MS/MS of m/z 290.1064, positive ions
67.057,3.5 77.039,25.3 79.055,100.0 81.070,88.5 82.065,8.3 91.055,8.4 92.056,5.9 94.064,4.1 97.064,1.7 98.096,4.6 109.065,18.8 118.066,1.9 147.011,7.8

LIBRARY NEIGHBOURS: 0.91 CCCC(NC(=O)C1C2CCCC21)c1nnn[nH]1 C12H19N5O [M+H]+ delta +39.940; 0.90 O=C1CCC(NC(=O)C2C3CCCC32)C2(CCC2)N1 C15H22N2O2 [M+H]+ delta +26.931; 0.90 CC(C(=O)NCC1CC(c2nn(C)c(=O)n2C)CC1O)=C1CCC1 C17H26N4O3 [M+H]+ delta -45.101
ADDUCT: [M+H]+
FORMULA: C12H19NO5S
PRECURSOR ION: C12H20NO5S+
SMILES: O=C(O)C(CNC(=O)C1CCCS1(=O)=O)CC1CC1
INSTRUMENT: Bruker timsTOF Pro 2
COLLISION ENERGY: 60 eV
CCS: 164.2
